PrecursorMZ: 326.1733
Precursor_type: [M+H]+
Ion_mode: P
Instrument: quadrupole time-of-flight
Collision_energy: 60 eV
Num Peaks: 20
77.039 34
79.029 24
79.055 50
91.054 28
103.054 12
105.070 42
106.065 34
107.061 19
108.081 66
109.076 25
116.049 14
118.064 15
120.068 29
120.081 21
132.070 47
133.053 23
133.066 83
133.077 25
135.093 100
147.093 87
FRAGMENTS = 147.093 C9H11N2+; 135.093 C8H11N2+; 132.070 C8H8N2+; 120.068 C7H8N2+; 106.065 C7H8N+
FORMULA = C16H19N7O
GROUPS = lactam; aniline nitrogen; nitrile; pyrazole
SMILES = Cc1c(C2C(CNc3nccnc3C#N)CC(=O)N2C)cnn1C
